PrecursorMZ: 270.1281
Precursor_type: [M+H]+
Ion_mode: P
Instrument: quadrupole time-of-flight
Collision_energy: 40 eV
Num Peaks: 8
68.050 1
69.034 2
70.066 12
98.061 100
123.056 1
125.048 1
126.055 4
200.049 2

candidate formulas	C9H20FN3O3S (-0.4 ppm), C12H16F5N (+2.0 ppm), C17H16FNO (-2.9 ppm), C12H19N3O2S (+3.8 ppm); 19 CHNOPSFCl formulas within 10 ppm
formula	C12H19N3O2S
precursor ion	C12H20N3O2S+
smiles	CC(C)C(C)Sc1nnc(CN2CCCC2=O)o1
name	1-({5-[(3-methylbutan-2-yl)sulfanyl]-1,3,4-oxadiazol-2-yl}methyl)pyrrolidin-2-one
